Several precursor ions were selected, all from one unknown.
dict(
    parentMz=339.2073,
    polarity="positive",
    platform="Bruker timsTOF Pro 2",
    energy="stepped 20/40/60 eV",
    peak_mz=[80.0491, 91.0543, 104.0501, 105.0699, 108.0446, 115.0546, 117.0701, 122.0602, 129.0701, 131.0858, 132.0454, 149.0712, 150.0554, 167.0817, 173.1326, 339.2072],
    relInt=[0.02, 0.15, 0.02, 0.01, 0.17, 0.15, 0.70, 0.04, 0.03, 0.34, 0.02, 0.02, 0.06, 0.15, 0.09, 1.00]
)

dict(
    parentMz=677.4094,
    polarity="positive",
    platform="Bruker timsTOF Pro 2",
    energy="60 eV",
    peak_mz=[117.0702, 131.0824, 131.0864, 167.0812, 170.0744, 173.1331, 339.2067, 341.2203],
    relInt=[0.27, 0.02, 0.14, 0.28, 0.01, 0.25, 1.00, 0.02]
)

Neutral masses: 338.2000 from 339.2073 as [M+H]+; 338.2011 from 677.4094 as [2M+H]+.
Question: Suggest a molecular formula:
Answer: C21H26N2O2
Question: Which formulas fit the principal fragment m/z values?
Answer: from the [M+H]+ precursor, 167.0817 C8H11N2O2+; 131.0858 C10H11+; 117.0701 C9H9+; 108.0446 C6H6NO+; 91.0543 C7H7+
Question: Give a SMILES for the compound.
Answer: CC1(C)CCc2ccccc2C(NC(=O)CCc2ccc(=O)[nH]c2)C1
